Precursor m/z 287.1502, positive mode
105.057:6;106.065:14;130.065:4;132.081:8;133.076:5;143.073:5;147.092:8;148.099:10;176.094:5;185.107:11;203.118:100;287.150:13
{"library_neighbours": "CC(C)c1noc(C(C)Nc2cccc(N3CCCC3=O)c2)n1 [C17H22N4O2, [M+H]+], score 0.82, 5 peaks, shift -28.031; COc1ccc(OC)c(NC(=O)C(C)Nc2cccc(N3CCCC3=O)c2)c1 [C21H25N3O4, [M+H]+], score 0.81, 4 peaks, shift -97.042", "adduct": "[M+H]+", "formula": "C15H18N4O2", "fragments": "203.118 C12H15N2O+, 185.107 C12H13N2+, 106.065 C7H8N+", "groups": "lactam; aniline nitrogen; benzene ring", "smiles": "Cc1noc(C(C)Nc2ccc3c(c2)CCCC(=O)N3)n1", "instrument": "Orbitrap ID-X, MSn scans merged into one pseudo-MS2", "collision_energy": "NCE 20/30/40/60 merged"}
